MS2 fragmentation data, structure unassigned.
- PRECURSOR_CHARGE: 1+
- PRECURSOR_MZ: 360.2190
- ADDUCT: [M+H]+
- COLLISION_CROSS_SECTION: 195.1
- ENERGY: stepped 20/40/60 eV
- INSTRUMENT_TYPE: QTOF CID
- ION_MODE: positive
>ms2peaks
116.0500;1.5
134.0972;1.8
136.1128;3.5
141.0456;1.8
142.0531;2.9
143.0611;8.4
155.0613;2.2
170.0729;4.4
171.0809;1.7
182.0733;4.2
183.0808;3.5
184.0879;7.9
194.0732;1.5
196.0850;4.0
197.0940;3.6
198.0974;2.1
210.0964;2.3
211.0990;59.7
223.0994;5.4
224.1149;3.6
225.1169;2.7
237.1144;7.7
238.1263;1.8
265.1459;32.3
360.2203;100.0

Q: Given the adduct [M+H]+, what is the neutral mass? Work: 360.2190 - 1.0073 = 359.2117 Da.
With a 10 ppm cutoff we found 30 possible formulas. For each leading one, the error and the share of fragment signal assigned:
C19H34FNS2 +0.1 ppm, 66%
C22H25N5 +2.0 ppm, 88%
C21H29NO4 +5.7 ppm, 77%
Fragment-based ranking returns C22H25N5; error = +2.0 ppm, RDBE = 13.
Fragment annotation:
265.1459 C16H17N4+, loss of C6H9N
237.1144 C14H13N4+, loss of C8H13N
223.0994 C13H11N4+, loss of C9H15N
211.0990 C12H11N4+, loss of C10H15N
184.0879 C11H10N3+, loss of C11H16N2
182.0733 C11H8N3+, loss of C11H18N2
170.0729 C10H8N3+, loss of C12H18N2
Answer: C22H25N5, c1(C)cc2nc(N3CCC(n4c(C)ccc4C)CC3)c3ccccc3n2n1
